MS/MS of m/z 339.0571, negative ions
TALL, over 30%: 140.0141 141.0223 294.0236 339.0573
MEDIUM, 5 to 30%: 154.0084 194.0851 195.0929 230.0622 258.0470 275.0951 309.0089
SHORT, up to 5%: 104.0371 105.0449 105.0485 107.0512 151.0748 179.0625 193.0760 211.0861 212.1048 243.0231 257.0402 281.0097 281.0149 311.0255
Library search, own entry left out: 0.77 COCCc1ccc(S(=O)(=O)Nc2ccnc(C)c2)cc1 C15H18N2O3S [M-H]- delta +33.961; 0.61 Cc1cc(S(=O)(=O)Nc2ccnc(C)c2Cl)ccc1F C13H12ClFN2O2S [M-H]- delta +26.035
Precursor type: [M-H]-
Formula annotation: C15H17ClN2O3S
Fragment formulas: 294.0236 C13H11ClN2O2S-, 258.0470 C13H10N2O2S-, 141.0223 C6H6ClN2-
Annotated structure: c1cnc(C)c(Cl)c1NS(=O)(=O)c1cccc(COCC)c1
MS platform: Bruker timsTOF Pro 2
CE: 40 eV
Collision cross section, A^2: 175.9
